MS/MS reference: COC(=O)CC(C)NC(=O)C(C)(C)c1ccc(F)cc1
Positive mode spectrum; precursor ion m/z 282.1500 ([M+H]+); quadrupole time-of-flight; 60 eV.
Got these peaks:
109.0452 [1000] 83.0294 [80] 137.0765 [55] 97.0452 [25]
CCS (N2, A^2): 162.4
